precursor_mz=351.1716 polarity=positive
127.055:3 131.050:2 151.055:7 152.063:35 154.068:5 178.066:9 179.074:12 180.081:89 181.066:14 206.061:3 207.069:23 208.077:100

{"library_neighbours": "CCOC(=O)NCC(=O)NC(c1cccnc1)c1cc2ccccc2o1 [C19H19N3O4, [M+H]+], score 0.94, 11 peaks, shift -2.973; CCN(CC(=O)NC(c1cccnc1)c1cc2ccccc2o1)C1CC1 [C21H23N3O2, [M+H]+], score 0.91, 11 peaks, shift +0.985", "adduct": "[M+H]+", "formula": "C21H22N2O3", "fragments": "208.077 C14H10NO+, 207.069 C14H9NO+, 180.081 C13H10N+, 179.074 C13H9N+, 178.066 C13H8N+", "groups": "amide; benzene ring; pyridine; furan", "smiles": "CCOC1CC(C(=O)NC(c2cccnc2)c2cc3ccccc3o2)C1", "instrument": "Bruker timsTOF Pro 2", "collision_energy": "60 eV", "ccs": "190.3"}
